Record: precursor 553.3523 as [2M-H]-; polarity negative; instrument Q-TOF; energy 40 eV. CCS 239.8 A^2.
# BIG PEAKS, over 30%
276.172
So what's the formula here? C15H23N3O2
Precursor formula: C30H45N6O4-
